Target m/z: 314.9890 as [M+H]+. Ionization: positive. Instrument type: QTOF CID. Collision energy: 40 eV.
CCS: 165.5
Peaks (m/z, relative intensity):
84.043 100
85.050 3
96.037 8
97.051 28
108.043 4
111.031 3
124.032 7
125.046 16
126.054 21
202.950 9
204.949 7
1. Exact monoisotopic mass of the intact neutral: 313.9815
2. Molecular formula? C10H8BrFN4O2
3. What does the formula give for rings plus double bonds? 8
4. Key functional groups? amide, benzene ring, aryl fluoride, aryl bromide
5. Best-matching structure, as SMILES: O=C(COc1ccc(Br)cc1F)Nc1nnc[nH]1
